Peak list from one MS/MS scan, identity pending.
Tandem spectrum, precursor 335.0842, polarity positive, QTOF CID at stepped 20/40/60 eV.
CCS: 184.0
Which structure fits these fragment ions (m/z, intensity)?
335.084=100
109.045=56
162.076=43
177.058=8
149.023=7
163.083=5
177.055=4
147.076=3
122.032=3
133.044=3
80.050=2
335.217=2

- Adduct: [M+Na]+
- Which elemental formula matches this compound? C14H17FN2O3S
- SMILES: CC(C)(C)c1nnc(CS(=O)(=O)Cc2ccc(F)cc2)o1
